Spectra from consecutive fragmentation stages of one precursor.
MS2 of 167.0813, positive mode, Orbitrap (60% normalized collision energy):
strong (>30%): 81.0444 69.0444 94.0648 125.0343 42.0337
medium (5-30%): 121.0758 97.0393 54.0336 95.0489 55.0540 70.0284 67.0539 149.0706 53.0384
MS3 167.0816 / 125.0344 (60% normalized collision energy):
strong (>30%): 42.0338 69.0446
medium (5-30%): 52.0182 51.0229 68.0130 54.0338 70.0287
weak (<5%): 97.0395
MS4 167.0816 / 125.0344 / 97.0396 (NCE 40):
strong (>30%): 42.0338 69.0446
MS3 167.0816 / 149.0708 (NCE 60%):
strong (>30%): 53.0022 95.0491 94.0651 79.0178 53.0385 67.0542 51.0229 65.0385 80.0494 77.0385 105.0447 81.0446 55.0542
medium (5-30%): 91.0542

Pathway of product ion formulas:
C8H11N2O2+, minus C3H6 gives C5H5N2O2+, minus CO gives C4H5N2O+
C8H11N2O2+, minus H2O gives C8H9N2O+
What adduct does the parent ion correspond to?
[M+H]+
Which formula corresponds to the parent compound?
C8H10N2O2
Assigned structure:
OC(=O)c1cnn2c1CCCC2
